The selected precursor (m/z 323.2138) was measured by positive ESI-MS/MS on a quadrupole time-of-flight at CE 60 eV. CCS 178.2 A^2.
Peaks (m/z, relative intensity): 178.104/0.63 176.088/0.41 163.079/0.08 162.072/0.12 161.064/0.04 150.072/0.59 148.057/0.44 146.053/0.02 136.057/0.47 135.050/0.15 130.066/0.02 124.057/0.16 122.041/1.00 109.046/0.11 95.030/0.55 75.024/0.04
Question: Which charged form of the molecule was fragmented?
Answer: [M+H]+
Question: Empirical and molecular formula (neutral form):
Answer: C18H27FN2O2
Question: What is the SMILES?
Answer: OC(CNC1CCCN(c2cccc(F)c2)C1)CC1(O)CCC1
Question: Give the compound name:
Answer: 1-(3-{[1-(3-fluorophenyl)piperidin-3-yl]amino}-2-hydroxypropyl)cyclobutan-1-ol
